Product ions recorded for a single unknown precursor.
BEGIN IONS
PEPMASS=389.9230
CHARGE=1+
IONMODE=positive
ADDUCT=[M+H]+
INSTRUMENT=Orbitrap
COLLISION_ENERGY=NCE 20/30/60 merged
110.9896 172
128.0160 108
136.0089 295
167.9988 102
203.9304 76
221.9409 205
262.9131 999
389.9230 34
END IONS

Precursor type [M+H]+; M(neutral) = 389.9230 - 1.0073 = 388.9157 Da.
The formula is C11H8IN3OS2 (+1.0 ppm, RDBE 9).
Observed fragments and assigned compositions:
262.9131 C6H4IN2S+, loss of C5H5NOS
203.9304 C5H3IN+, loss of C6H6N2OS2
136.0089 C6H4N2S+, loss of C5H5INOS
128.0160 C5H6NOS+, loss of C6H3IN2S
110.9896 C5H3OS+, loss of C6H6IN3S
These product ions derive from Ic1ccc(NC(=S)NC(=O)c2cccs2)nc1, molecular formula C11H8IN3OS2.
